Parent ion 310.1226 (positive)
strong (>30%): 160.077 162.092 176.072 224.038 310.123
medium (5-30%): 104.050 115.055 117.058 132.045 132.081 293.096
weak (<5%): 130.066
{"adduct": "[M+H]+", "neutral_mass": "309.1147", "candidate_formulas": "C14H19N3O3S (+2.0 ppm), C19H16FNO2 (-3.8 ppm), C14H16FN3O4 (+9.2 ppm); 38 CHNOPSFCl formulas within 10 ppm", "formula": "C14H19N3O3S", "fragments": "224.038 C10H10NO3S+; 162.092 C10H12NO+; 160.077 C10H10NO+", "smiles": "NC1CCN(S(=O)(=O)c2ccc(N3CCCC3=O)cc2)C1", "name": "1-{4-[(3-aminopyrrolidin-1-yl)sulfonyl]phenyl}pyrrolidin-2-one", "instrument": "Bruker timsTOF Pro 2", "collision_energy": "20/40/60 eV combined", "ccs": "178.4"}
